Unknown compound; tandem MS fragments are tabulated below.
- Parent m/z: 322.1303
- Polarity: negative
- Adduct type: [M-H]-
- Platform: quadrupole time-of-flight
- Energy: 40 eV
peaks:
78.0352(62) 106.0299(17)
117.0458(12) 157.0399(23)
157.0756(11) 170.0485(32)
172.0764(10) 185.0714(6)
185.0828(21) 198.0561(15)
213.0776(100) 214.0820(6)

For [M-H]- the neutral molecule weighs 322.1303 + 1.0073 = 323.1376.
34 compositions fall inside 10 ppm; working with C17H17N5O2 (-2.0 ppm; RDBE 12).
Candidate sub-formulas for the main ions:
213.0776 C11H9N4O-, loss of C6H7NO
198.0561 C12H8NO2-, loss of C5H8N4
185.0828 C10H9N4-, loss of C7H7NO2
106.0299 C6H4NO-, loss of C11H12N4O
78.0352 C5H4N-, loss of C12H12N4O2
These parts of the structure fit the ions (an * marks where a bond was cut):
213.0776 *C(=O)Nc1cccc(-c2nnc(C)n2C)c1
185.0828 *Nc1cccc(-c2nnc(C)n2C)c1
106.0299 *c1cccnc1OC
78.0352 *c1cccnc1*
Solution: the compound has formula C17H17N5O2 and SMILES c1c(NC(=O)c2cccnc2OC)cccc1-c1nnc(C)n1C.
